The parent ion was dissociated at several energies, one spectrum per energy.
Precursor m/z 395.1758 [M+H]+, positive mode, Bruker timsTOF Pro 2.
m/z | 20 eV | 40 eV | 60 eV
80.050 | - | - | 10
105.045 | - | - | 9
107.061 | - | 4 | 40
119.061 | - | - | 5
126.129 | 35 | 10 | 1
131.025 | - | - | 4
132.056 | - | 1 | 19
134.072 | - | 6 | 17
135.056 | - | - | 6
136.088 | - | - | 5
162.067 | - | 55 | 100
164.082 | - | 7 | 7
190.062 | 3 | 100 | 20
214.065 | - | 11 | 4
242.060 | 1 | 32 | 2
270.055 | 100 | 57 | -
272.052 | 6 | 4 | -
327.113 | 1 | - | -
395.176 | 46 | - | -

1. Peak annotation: 242.060 C9H12N3O3S+, 190.062 C9H8N3O2+, 162.067 C8H8N3O+, 134.072 C7H8N3+, 132.056 C7H6N3+, 126.129 C8H16N+, 107.061 C6H7N2+
2. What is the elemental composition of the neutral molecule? C18H26N4O4S
3. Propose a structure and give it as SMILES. CS(=O)(=O)N1CCc2c(ncn(CC(=O)N(C3CCCC3)C3CC3)c2=O)C1
